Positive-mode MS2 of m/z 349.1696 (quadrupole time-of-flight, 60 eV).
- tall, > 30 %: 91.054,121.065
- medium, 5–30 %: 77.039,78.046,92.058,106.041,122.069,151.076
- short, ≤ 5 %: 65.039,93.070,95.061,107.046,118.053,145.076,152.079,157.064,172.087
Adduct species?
[M+H]+
Formula:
C17H24N4O2S
Functional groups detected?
methoxy; tertiary amine; aniline nitrogen; benzene ring
Report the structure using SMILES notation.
COc1ccc(CN2CCCN(c3nc(C)ns3)CC2)c(OC)c1
